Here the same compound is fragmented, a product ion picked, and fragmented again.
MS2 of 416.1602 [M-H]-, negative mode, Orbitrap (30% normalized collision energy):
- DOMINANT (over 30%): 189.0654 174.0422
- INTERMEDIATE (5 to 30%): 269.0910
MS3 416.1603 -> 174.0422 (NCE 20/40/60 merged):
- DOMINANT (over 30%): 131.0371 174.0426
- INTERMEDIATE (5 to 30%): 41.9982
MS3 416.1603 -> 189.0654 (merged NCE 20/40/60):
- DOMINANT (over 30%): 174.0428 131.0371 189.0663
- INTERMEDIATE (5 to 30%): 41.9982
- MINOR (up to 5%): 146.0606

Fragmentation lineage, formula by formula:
C24H22N3O4- -(C15H16NO2)-> C9H6N2O2-
FORMULA	C24H23N3O4
SMILES	c1c(C(=O)NC(Cc2ccccc2)C(=O)NCc2ccco2)[nH]c2cc(OC)ccc12
